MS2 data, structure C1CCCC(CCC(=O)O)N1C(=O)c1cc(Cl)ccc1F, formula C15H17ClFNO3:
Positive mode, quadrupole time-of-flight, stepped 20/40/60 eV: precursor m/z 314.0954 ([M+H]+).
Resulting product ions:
tall: 156.9867 [C7H3ClFO+]
medium: 108.9847,128.9911 [C6H3ClF+],296.0861 [C15H16ClFNO2+]
short: 314.0962 [C15H18ClFNO3+]
Collision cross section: 166.9
